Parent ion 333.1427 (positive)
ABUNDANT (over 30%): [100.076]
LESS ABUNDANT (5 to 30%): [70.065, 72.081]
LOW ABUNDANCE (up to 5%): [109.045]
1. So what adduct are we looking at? [M+H]+
2. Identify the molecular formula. C15H19F3N2O3
3. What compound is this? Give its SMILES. CN(Cc1ccccc1OC(F)(F)F)C(=O)CN1CCOCC1
4. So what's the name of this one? N-methyl-2-(morpholin-4-yl)-N-{[2-(trifluoromethoxy)phenyl]methyl}acetamide
5. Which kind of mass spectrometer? Bruker timsTOF Pro 2
6. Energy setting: 60 eV
7. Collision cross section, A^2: 167.6
